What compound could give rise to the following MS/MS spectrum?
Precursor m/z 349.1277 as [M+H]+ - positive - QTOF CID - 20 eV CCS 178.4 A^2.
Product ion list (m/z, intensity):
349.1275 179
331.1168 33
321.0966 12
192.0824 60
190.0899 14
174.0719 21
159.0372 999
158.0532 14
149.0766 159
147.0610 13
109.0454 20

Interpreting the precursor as [M+H]+ gives M = 349.1277 - 1.0073, i.e. 348.1204 Da.
Elemental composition C17H15F3N4O (+1.8 ppm, RDBE 11), picked from 89 formulas within 10 ppm.
Fragment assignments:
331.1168 C17H14F3N4+, loss of water (H2O)
149.0766 C10H10F+, loss of C7H6F2N4O
Annotated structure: 5-[5-(difluoromethyl)-1-methyl-1H-pyrazol-3-yl]-3-[1-(5-fluoro-2-methylphenyl)cyclopropyl]-1,2,4-oxadiazole (C17H15F3N4O), Cc1ccc(F)cc1C1(c2noc(-c3cc(C(F)F)n(C)n3)n2)CC1
